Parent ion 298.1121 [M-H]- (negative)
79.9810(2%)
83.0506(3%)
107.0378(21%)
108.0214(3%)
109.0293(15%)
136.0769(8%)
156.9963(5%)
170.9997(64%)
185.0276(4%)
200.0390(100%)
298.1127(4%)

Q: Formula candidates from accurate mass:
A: C14H21NO4S (+0.8 ppm), C15H14FN5O (+3.8 ppm), C9H16F3N5O3 (-3.8 ppm), C10H14F5N5 (+8.2 ppm), C13H24Cl2FNO (-8.4 ppm); 30 CHNOPSFCl formulas within 10 ppm
Q: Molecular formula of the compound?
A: C14H21NO4S
Q: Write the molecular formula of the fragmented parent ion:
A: C14H20NO4S-
Q: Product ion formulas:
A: 200.0390 C8H10NO3S-; 170.9997 C6H5NO3S-; 156.9963 C6H5O3S-
Q: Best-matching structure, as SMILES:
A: CCOc1cccc(S(=O)(=O)NCC2CCCC2O)c1
Q: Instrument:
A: Bruker timsTOF Pro 2
Q: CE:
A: 40 eV
Q: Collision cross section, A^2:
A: 172.7
